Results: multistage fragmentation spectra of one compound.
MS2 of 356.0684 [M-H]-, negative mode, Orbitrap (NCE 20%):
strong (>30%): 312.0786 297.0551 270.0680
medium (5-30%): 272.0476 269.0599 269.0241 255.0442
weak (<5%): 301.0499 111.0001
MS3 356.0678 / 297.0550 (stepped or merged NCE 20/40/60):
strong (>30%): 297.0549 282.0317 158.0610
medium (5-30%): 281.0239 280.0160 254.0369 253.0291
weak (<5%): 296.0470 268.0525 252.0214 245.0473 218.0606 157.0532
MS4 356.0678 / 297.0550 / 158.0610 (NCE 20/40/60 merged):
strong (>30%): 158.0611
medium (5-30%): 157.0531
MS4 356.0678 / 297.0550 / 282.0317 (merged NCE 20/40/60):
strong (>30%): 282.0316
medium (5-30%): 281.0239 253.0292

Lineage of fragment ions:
C19H15ClNO4-, minus C2H3O2 gives C17H12ClNO2-, minus C7H4ClO gives C10H8NO-
C19H15ClNO4-, minus C2H3O2 gives C17H12ClNO2-, minus CH3 gives C16H9ClNO2-
{"formula": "C19H16ClNO4", "smiles": "COc1ccc2c(c1)c(CC(=O)O)c(C)n2C(=O)c1ccc(Cl)cc1", "name": "indomethacin"}
